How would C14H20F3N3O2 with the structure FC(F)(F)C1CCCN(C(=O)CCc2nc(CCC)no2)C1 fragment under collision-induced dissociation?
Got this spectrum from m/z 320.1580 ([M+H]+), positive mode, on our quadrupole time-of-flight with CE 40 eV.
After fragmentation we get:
Major (>30%):
85.076 / 125.035 / 154.085 / 180.064 / 208.095 / 236.090
Moderate (5-30%):
77.020 / 86.060 / 97.044 / 97.076 / 111.056 / 117.052 / 137.058 / 139.087 / 152.069 / 180.101
